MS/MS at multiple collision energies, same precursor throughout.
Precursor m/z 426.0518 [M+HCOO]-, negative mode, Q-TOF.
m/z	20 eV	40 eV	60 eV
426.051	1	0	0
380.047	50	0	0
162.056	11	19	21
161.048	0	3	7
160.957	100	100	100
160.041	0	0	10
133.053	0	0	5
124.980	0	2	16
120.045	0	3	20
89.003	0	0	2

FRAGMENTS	380.047 C18H16Cl2NO4-; 162.056 C9H8NO2-; 160.957 C6H3Cl2O-; 124.980 C6H2ClO-; 120.045 C7H6NO-
FORMULA	C18H17Cl2NO4
SMILES	O=C1CCc2ccc(OCC(O)COc3ccc(Cl)cc3Cl)cc2N1
